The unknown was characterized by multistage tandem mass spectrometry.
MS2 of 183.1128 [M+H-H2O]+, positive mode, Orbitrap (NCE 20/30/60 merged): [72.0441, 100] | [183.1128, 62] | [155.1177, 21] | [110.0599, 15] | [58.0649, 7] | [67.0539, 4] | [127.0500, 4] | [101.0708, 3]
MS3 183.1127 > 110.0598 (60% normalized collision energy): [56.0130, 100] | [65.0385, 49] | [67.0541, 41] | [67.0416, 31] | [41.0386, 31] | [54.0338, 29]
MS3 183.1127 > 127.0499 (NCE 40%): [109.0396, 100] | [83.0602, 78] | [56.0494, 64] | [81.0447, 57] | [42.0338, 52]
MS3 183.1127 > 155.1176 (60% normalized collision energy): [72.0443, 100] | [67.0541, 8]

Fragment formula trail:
C9H15N2O2+ -(C3H7NO)-> C6H8NO+
C9H15N2O2+ -(C4H8)-> C5H7N2O2+
C9H15N2O2+ -(CO)-> C8H15N2O+
FORMULA: C9H16N2O3
NAME: 1-(dimethylcarbamoyl)piperidine-3-carboxylic acid
SMILES: C1CCC(C(=O)O)CN1C(=O)N(C)C
